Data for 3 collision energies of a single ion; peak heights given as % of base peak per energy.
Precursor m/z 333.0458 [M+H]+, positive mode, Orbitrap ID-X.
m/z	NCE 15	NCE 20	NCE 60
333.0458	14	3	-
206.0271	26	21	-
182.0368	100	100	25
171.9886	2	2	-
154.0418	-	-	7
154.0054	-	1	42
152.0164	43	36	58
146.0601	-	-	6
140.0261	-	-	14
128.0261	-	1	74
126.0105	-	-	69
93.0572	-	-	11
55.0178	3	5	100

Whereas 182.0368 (C9H9ClNO+) is the most intense fragment under gentle conditions, 55.0178 (C3H3O+) prevails under harsh ones.
Formula	C16H13ClN2O2S
Smiles	O=C(CCSc1nc2ccccc2o1)Nc1ccccc1Cl
Name	3-(1,3-benzoxazol-2-ylsulfanyl)-N-(2-chlorophenyl)propanamide
